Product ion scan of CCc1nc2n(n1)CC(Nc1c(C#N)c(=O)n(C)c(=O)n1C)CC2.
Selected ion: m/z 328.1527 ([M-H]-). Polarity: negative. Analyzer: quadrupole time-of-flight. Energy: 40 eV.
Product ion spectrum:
faint: m/z 177.042 186.104 219.089
moderate: m/z 122.035 79.030
intense: m/z 214.110 328.152 179.057
